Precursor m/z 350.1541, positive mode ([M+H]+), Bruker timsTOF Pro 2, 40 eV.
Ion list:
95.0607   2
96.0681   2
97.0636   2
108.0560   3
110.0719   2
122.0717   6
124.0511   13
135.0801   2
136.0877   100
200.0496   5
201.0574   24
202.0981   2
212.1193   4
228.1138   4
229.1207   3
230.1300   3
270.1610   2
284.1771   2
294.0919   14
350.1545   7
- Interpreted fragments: 294.0919 C13H16N3O3S+; 228.1138 C13H14N3O+; 136.0877 C7H10N3+; 124.0511 C5H6N3O+; 122.0717 C6H8N3+
- What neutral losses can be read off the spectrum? C4H8 (butene) to 294.0919
- Which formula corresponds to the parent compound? C17H23N3O3S
- Anyone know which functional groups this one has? benzene ring
- Elucidated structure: CC(C)(C)c1ccc(OCc2nnc3n2CCS(=O)(=O)CC3)cc1
